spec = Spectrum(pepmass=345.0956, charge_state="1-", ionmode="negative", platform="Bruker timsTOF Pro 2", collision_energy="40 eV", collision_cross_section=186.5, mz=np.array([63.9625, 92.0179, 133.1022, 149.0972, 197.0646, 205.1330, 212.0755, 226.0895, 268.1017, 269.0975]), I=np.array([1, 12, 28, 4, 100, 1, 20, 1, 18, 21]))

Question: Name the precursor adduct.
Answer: [M-H]-
Question: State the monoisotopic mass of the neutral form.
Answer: 346.1021
Question: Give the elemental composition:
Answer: C14H22N2O4S2
Question: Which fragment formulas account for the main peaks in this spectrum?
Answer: 212.0755 C10H14NO2S-; 197.0646 C10H13O2S-; 133.1022 C10H13-; 92.0179 C2H6NOS-
Question: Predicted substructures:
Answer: sulfonamide; benzene ring
Question: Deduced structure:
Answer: CC(C)(C)c1ccc(S(=O)(=O)NCC(=O)N=S(C)(C)=O)cc1
